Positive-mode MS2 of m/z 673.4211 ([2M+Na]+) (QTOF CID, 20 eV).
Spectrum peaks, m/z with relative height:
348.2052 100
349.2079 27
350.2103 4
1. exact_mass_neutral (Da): 325.2154
2. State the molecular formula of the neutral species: C20H27N3O
3. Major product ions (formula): 348.2052 C20H27N3NaO+
